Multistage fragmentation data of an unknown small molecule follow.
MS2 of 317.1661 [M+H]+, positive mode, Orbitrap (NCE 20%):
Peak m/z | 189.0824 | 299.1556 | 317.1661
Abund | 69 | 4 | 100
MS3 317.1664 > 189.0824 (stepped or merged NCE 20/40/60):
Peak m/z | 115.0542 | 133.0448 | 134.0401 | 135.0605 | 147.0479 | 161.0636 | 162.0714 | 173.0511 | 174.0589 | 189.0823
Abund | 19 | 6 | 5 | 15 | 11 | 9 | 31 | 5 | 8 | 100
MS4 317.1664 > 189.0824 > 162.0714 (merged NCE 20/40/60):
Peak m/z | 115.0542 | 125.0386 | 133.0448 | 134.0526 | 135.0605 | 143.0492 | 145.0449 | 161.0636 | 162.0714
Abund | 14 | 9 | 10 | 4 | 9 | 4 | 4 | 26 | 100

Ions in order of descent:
C18H22FN2O2+ -(C7H12O2)-> C11H10FN2+ -(CHN)-> C10H9FN+
{"formula": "C18H21FN2O2", "class": "Isoindoles", "smiles": "OC1CCC(C(O)CC2c3c(F)cccc3-c3cncn32)CC1"}
